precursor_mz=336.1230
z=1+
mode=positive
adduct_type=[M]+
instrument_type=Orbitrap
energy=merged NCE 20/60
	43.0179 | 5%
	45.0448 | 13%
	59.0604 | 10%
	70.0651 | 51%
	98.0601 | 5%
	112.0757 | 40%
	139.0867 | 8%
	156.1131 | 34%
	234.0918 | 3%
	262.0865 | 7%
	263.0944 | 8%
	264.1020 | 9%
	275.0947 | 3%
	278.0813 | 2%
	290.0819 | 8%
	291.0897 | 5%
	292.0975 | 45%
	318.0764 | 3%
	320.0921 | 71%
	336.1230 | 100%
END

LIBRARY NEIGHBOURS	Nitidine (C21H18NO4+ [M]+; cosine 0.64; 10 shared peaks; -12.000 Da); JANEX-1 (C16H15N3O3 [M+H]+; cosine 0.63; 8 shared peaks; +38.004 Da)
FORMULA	C20H18NO4+
CLASS	Protoberberine alkaloids and derivatives
NP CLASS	Alkaloids > Tyrosine alkaloids > Protoberberine alkaloids
SMILES	COc1cc2c(cc1OC)-c1cc3ccc4c(c3c[n+]1CC2)OCO4
NAME	Epiberberine
MAIN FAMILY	Ranunculaceae
